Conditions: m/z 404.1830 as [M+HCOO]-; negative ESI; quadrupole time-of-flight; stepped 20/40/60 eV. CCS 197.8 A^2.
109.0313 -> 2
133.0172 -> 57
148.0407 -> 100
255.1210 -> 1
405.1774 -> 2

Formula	C19H25N3O4
Fragments	148.0407 C8H6NO2-, 133.0172 C7H3NO2-
Rdbe	9
Smiles	COc1cc(C#N)ccc1OCCCC(=O)NCC(=O)N1CCCCC1
